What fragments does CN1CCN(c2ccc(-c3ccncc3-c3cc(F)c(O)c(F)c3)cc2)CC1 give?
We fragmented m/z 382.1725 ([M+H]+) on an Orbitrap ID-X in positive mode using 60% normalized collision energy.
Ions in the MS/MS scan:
5-30%: 70.065, 311.099, 310.092, 72.080, 305.108, 42.034 | above 30% of base peak: 58.065, 325.114
